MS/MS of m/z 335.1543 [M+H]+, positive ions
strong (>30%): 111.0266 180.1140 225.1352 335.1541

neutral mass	334.1463
formula	C16H22N4O2S
smiles	Cc1noc(C2CCN(CC(=O)NC(C)c3cccs3)CC2)n1
name	2-[4-(3-methyl-1,2,4-oxadiazol-5-yl)piperidin-1-yl]-N-[1-(thiophen-2-yl)ethyl]acetamide
instrument	Bruker timsTOF Pro 2
collision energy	20 eV
ccs	185.5
